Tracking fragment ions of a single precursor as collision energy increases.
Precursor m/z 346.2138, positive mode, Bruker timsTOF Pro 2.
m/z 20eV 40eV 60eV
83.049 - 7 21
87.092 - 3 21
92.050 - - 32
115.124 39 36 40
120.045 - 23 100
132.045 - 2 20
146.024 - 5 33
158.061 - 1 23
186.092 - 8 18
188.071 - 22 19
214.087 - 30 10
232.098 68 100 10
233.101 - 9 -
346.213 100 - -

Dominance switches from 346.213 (C19H28N3O3+) to 120.045 (C7H6NO+) across the collision energy range.
Q: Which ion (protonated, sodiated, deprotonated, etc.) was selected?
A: [M+H]+
Q: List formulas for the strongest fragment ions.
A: 232.098 C13H14NO3+; 214.087 C13H12NO2+; 188.071 C11H10NO2+; 186.092 C12H12NO+; 158.061 C10H8NO+; 146.024 C8H4NO2+; 132.045 C8H6NO+; 120.045 C7H6NO+
Q: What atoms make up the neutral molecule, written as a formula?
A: C19H27N3O3
Q: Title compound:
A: N-[2-(4-methyl-1,4-diazepane-1-carbonyl)phenyl]oxane-4-carboxamide
Q: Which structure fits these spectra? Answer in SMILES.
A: CN1CCCN(C(=O)c2ccccc2NC(=O)C2CCOCC2)CC1
